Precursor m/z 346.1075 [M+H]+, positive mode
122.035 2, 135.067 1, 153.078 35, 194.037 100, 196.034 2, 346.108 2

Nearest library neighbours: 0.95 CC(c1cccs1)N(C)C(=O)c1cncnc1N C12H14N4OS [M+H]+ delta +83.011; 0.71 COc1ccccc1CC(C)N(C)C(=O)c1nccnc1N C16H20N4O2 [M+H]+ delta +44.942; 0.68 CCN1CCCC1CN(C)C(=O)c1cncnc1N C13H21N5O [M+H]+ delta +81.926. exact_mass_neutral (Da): 345.0993. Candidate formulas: C16H16ClN5O2 (+2.8 ppm), C12H14F3N7S (+5.4 ppm), C10H16F4N5O2P (+7.1 ppm); 80 CHNOPSFCl formulas within 10 ppm. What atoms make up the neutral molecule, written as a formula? C16H16ClN5O2. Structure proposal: CNC(=O)c1ccc(NC2CC(=O)N(c3ccccc3Cl)C2)nn1. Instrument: Bruker timsTOF Pro 2. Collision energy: 20 eV. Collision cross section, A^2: 184.6.
